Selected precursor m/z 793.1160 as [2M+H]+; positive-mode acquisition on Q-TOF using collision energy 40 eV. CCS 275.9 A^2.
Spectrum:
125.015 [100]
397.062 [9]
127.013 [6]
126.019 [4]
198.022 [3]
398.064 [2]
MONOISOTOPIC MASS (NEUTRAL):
396.0547
Formula:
C17H17ClN2O5S
Fragment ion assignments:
198.022 C8H8NO3S+; 125.015 C7H6Cl+
Substructures:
carboxylic acid; amide; sulfonamide; benzene ring; aryl chloride
Give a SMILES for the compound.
CNS(=O)(=O)c1ccc(C(=O)N(CC(=O)O)Cc2ccc(Cl)cc2)cc1
Title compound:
2-{N-[(4-chlorophenyl)methyl]-1-[4-(methylsulfamoyl)phenyl]formamido}acetic acid
